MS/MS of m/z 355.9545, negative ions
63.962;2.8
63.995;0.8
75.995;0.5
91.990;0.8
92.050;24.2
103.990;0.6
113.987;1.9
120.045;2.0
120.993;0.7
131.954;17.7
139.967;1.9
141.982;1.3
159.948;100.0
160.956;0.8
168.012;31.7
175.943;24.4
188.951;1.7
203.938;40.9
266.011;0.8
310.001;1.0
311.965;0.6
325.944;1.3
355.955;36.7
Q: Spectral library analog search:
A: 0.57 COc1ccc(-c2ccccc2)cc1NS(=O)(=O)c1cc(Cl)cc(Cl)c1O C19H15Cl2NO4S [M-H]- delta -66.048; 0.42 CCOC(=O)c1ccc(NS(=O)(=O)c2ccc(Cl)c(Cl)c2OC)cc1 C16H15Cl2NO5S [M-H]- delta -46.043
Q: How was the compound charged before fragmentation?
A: [M-H]-
Q: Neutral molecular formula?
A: C14H9Cl2NO4S
Q: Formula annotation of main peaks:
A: 168.012 C7H6NO2S-; 92.050 C6H6N-
Q: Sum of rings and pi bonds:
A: 10
Q: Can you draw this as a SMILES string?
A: O=C(c1cc(Cl)c(O)c(Cl)c1)N1CS(=O)(=O)c2ccccc21
Q: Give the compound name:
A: Dotinurad
Q: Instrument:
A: Orbitrap ID-X, MSn scans merged into one pseudo-MS2
Q: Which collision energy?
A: stepped or merged NCE 20/30/40/60
